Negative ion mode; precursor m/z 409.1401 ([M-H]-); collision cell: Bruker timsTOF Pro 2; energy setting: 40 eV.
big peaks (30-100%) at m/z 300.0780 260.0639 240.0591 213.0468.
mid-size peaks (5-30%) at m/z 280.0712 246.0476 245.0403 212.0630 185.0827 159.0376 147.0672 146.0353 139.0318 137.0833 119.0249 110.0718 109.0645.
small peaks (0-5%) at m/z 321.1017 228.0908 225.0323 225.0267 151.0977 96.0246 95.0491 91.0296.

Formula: C18H18F4N6O
Fragments: 300.0780 C13H10F4N3O-, 280.0712 C13H9F3N3O-, 260.0639 C13H8F2N3O-, 213.0468 C12H6FN2O-, 212.0630 C12H7FN3-, 159.0376 C6H5F2N2O-, 137.0833 C6H9N4-, 110.0718 C5H8N3-
Rdbe: 11
Smiles: CCc1nc(CN2CCC(c3nc(-c4ccc(F)cc4)no3)(C(F)(F)F)C2)n[nH]1
